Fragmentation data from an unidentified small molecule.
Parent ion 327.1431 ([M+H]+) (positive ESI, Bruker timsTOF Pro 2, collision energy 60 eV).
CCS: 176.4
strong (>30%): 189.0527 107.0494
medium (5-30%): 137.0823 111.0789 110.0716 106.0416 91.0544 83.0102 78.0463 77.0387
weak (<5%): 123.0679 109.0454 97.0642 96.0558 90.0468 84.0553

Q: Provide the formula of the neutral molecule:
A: C15H17F3N4O
Q: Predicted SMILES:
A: C1c2nnc(C)n2CCN1Cc1ccc(OCC(F)(F)F)cc1
Q: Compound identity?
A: 3-methyl-7-{[4-(2,2,2-trifluoroethoxy)phenyl]methyl}-5H,6H,7H,8H-[1,2,4]triazolo[4,3-a]pyrazine
